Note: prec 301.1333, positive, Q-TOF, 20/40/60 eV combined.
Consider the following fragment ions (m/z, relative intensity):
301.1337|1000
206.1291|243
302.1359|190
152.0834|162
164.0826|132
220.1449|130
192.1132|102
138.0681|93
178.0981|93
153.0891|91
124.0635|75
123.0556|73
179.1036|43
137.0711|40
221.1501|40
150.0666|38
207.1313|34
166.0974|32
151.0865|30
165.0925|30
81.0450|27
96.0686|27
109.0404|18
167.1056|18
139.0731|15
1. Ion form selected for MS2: [M+H]+
2. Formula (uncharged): C12H20N4O3S
3. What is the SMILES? COc1nc(C)cc(N2CC(C)C(CS(N)(=O)=O)C2)n1
4. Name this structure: rac-[(3R,4R)-1-(2-methoxy-6-methylpyrimidin-4-yl)-4-methylpyrrolidin-3-yl]methanesulfonamide
